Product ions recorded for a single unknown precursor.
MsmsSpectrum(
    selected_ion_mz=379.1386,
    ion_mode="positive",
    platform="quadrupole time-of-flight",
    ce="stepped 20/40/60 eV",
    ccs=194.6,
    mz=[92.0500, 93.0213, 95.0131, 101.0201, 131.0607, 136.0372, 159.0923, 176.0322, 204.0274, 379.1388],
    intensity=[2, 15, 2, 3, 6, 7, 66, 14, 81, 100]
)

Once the [M+H]+ adduct is accounted for, M = 379.1386 - 1.0073 = 378.1313 Da.
For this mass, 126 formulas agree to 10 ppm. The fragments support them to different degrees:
C13H15FN10O3 +0.2 ppm, 100%
C15H18F4N4O3 -0.5 ppm, 100%
C18H17F3N4O2 +2.5 ppm, 100%
Tie-break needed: C18H17F3N4O2 = C13H15FN10O3 on fragment coverage. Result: C18H17F3N4O2 (+2.5 ppm, RDBE 11).
Which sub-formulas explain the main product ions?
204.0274 C8H5F3NO2+, loss of C10H13N3
176.0322 C7H5F3NO+, loss of C11H13N3O
131.0607 C8H7N2+, loss of C10H11F3N2O2
The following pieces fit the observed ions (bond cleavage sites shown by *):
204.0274 *C(=O)c1ccc(OCC(F)(F)F)nc1
176.0322 *c1ccc(OCC(F)(F)F)nc1
131.0607 *Cc1nc2ccccc2[nH]1
The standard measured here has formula C18H17F3N4O2 and structure c1ccc2[nH]c(CCCNC(=O)c3ccc(OCC(F)(F)F)nc3)nc2c1.
